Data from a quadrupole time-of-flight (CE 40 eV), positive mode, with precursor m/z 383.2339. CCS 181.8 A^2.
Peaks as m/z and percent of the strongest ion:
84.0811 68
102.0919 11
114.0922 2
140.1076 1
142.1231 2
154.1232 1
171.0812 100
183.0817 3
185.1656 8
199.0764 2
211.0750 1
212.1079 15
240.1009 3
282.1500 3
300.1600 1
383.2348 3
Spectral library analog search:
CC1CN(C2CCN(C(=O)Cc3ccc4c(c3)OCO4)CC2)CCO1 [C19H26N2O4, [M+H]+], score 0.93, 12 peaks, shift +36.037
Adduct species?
[M+H]+
From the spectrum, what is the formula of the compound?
C23H30N2O3
Which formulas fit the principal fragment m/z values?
212.1079 C14H14NO+, 185.1656 C10H21N2O+, 171.0812 C12H11O+, 102.0919 C5H12NO+, 84.0811 C5H10N+
Class-specific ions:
84.0811 = tetrahydropyridinium (piperidine type)
What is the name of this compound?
2-(7-methoxynaphthalen-1-yl)-1-[4-(2-methylmorpholin-4-yl)piperidin-1-yl]ethan-1-one
Resolved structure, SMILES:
C(C(=O)N1CCC(N2CCOC(C)C2)CC1)c1cccc2ccc(OC)cc12
